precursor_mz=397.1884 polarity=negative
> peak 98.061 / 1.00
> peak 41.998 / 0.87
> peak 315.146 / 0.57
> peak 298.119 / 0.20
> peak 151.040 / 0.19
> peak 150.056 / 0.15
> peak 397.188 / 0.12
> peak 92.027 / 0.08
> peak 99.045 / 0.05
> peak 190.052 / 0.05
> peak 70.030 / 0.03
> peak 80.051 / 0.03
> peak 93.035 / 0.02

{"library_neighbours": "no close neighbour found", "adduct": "[M-H]-", "candidate_formulas": "C21H26N4O4 (+0.7 ppm), C16H27ClN8O2 (+2.8 ppm), C19H31FN4S2 (-4.4 ppm); 42 CHNOPSFCl formulas within 5 ppm", "formula": "C21H26N4O4", "diagnostic_ions": "41.998 = cyanate", "smiles": "COc1cccc(C(=O)NCC(=O)N2CCCCC2c2nnc(C3CCC3)o2)c1", "instrument": "Orbitrap ID-X, MSn scans merged into one pseudo-MS2", "collision_energy": "NCE 20/30/40/60 merged"}
